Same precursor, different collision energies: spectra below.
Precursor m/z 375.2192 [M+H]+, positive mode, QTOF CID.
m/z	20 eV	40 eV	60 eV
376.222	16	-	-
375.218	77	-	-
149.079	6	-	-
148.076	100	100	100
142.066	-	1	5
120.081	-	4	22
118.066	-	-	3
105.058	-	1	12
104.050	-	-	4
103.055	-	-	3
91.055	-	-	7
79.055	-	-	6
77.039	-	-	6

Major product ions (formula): 148.076 C9H10NO+; 120.081 C8H10N+; 105.058 C7H7N+. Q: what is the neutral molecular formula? C23H26N4O. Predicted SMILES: CN(C)c1ccc(C(=O)N2CCN(Cc3cccc4cccnc34)CC2)cc1.
